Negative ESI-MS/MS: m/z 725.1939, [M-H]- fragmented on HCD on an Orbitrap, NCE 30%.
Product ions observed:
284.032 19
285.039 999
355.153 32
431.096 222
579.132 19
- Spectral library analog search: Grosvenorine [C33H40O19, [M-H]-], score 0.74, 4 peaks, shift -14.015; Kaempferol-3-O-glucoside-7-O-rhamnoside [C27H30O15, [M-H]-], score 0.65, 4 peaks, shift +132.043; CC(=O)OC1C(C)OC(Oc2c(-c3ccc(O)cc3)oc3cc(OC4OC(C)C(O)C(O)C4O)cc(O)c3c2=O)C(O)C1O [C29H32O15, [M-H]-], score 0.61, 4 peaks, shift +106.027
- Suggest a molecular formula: C32H38O19
- Annotate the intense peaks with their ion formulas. 431.096 C21H19O10-
- What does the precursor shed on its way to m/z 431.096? C11H18O9
- Index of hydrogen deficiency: 14
- SMILES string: CC1OC(Oc2cc(O)c3c(=O)c(OC4OC(CO)C(OC5OC(CO)C(O)C(O)C5O)C4O)c(-c4ccc(O)cc4)oc3c2)C(O)C(O)C1O
